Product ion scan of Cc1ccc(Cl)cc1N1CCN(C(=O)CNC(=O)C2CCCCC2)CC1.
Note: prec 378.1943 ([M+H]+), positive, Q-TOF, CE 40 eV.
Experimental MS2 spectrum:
intense (>30%) | 83.0858 [C6H11+] / 211.0999 [C11H16ClN2+]
moderate (5-30%) | 111.0808 [C7H11O+] / 112.1125 [C7H14N+] / 133.0887 [C9H11N+] / 168.0578 [C9H11ClN+] / 209.0842 [C11H14ClN2+] / 268.1213 [C13H19ClN3O+]
faint (<5%) | 140.1072 [C8H14NO+] / 168.1024 [C9H14NO2+]
Ion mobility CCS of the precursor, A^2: 189.3
